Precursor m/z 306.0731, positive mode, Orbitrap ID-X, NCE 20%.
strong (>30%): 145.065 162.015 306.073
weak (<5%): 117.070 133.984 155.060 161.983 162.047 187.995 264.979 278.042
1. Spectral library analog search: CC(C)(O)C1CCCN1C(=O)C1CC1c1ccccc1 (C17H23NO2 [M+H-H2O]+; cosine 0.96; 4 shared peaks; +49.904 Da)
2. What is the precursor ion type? [M+H]+
3. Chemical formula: C14H15N3OS2
4. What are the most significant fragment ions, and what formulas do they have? 162.015 C4H8N3S2+; 145.065 C10H9O+; 117.070 C9H9+
5. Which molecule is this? N-[5-(ethylsulfanyl)-1,3,4-thiadiazol-2-yl]-2-phenylcyclopropanecarboxamide
6. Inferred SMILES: CCSc1nnc(NC(=O)C2CC2c2ccccc2)s1
